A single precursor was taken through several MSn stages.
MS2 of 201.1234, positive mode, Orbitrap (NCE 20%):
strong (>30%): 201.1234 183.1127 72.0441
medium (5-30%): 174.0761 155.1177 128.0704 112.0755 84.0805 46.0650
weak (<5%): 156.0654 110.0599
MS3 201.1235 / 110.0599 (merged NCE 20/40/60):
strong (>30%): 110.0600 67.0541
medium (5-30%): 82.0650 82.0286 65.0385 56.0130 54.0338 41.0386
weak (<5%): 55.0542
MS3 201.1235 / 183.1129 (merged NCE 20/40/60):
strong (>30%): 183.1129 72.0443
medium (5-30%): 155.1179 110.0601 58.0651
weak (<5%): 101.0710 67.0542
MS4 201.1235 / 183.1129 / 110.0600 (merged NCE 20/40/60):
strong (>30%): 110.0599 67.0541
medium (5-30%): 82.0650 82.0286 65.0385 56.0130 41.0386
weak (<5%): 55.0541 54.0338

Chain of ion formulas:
C9H17N2O3+, minus C3H9NO2 gives C6H8NO+
C9H17N2O3+, minus H2O gives C9H15N2O2+, minus C3H7NO gives C6H8NO+
Q: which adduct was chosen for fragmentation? [M+H]+
Chemical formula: C9H16N2O3
Enter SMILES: CN(C)C(=O)N1CCCC(C(=O)O)C1
